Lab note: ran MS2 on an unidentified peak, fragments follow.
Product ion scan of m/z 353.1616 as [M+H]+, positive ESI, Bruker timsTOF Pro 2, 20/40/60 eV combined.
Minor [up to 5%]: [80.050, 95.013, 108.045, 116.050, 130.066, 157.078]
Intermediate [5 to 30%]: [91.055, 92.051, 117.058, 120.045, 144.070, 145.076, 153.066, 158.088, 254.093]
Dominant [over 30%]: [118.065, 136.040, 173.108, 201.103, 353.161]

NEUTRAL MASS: 352.1535
PRECURSOR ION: C19H21N4O3+
FRAGMENTS: 201.103 C12H13N2O+, 173.108 C11H13N2+, 136.040 C7H6NO2+
FORMULA: C19H20N4O3
SMILES: Cn1cc(C(=O)NC2CC(=O)N(C3CC3)C2c2cccnc2)ccc1=O
